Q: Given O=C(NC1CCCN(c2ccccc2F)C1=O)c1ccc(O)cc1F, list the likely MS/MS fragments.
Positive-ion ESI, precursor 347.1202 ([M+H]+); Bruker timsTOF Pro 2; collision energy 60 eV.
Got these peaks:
high (> 30 %): m/z 83.0290 139.0193 164.0876
mid (5–30 %): m/z 70.0651 111.0243 122.0402 124.0554 191.0978
low (≤ 5 %): m/z 95.0293
